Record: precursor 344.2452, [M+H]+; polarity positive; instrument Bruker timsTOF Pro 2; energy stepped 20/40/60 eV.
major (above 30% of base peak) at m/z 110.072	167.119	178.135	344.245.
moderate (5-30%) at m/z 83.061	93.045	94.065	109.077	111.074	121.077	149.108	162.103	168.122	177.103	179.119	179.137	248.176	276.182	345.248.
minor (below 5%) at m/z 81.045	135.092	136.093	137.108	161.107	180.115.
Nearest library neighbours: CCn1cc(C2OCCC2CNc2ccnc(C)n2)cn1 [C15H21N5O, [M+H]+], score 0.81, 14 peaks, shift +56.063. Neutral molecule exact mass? 343.2372. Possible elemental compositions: C19H29N5O (+2.1 ppm), C17H34N3O2P (-2.7 ppm), C18H34ClN3O (-3.3 ppm), C13H31F2N5O3 (-4.6 ppm), C18H33NO5 (+6.0 ppm); 11 CHNOPSFCl formulas within 10 ppm. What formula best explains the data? C19H29N5O. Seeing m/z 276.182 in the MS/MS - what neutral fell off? C5H8. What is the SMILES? CCn1cc(C2OCCC2CNc2cnn(C3CCCC3)c2C)cn1.
